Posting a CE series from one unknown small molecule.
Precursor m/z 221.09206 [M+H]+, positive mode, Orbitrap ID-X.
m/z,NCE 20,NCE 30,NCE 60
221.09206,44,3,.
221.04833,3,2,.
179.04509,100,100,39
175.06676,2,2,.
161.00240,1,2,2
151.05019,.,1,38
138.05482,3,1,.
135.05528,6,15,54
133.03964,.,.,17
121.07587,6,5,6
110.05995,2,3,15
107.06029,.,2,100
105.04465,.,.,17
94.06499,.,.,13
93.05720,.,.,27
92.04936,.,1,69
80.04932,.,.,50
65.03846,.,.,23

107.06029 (C6H7N2+) becomes the base peak at high energy, while 179.04509 (C8H7N2O3+) holds that role at low energy.
1. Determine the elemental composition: C11H12N2O3
2. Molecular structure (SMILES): CC(C)n1c(=O)[nH]c2ccc(C(=O)O)cc21
